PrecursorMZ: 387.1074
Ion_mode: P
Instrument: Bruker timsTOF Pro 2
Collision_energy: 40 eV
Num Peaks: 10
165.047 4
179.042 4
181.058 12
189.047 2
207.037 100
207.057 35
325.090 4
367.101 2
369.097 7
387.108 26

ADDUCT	[M+H]+
NEUTRAL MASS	386.0991
PRECURSOR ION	C19H14F3N4O2+
FRAGMENTS	369.097 C19H12F3N4O+, 207.057 C10H8FN2O2+
NEUTRAL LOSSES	H2O (water) to 369.097
FORMULA	C19H13F3N4O2
RDBE	14
GROUPS	amide, lactam, benzene ring, pyrazole, aryl fluoride
SMILES	O=C1CCc2cc(NC(=O)c3ccn(-c4c(F)cccc4F)n3)c(F)cc2N1
